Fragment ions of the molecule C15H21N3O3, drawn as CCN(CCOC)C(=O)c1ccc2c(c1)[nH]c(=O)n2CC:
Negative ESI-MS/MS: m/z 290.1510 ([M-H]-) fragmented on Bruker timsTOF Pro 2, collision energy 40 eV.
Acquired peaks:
132.033 48 C7H4N2O- / 160.064 67 C9H8N2O- / 216.078 59 C11H10N3O2- / 230.094 89 C12H12N3O2- / 244.109 45 C13H14N3O2-
246.125 24 C13H16N3O2- / 261.112 45 C13H15N3O3- / 262.119 100 C13H16N3O3-
Ion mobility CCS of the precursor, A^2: 175.1
